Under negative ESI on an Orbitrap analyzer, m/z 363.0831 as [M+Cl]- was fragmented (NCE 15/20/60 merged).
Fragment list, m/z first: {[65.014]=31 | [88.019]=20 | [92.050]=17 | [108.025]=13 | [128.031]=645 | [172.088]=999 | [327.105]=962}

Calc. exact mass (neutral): 328.1136
Fragment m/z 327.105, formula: C17H13F2N4O-
So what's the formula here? C17H14F2N4O
What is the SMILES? Cc1cc(NC(=O)Nc2ccc(F)c(F)c2)n(-c2ccccc2)n1
